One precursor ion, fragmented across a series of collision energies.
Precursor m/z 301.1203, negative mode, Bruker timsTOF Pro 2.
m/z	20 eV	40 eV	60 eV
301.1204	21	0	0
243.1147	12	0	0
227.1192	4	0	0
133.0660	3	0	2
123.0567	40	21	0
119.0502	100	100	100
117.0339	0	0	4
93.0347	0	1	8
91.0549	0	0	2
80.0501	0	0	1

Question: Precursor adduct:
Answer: [M-H]-
Question: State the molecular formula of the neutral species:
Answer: C16H18N2O4
Question: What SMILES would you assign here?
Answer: CC(NC(=O)c1cccn1C)c1ccc(OCC(=O)O)cc1
